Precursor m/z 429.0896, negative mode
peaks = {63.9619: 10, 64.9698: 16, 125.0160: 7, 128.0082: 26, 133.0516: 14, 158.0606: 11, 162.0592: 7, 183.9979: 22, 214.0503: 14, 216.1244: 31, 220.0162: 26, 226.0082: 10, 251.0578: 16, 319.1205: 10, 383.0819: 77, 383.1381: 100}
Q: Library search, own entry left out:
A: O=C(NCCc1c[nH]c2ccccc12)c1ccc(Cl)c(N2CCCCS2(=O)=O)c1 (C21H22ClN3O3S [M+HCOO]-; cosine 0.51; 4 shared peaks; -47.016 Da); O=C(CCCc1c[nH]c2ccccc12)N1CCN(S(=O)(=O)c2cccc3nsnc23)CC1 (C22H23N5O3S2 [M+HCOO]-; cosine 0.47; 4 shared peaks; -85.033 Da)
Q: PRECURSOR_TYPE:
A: [M+HCOO]-
Q: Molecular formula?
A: C17H21ClN2O4S
Q: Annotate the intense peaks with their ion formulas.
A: 162.0592 C6H12NO2S-; 158.0606 C10H8NO-; 64.9698 HO2S-; 63.9619 O2S-
Q: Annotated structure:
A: CN(C(=O)CNC(=O)C=Cc1cccc(Cl)c1)C1CCS(=O)(=O)CC1
Q: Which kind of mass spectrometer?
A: Orbitrap ID-X
Q: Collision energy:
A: 30% (normalized)
